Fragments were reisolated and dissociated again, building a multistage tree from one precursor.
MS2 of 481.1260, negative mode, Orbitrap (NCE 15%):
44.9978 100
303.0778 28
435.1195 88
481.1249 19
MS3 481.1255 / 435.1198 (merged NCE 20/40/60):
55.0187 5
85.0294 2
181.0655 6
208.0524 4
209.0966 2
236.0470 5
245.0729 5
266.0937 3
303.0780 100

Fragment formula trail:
C23H26ClO9-, minus CH2O2 gives C22H24ClO7-
ADDUCT: [M+HCOO]-
FORMULA: C22H25ClO7
SMILES: CCOc1ccc(Cc2cc(C34OCC(CO)(O3)C(O)C(O)C4O)ccc2Cl)cc1
NAME: Ertugliflozin
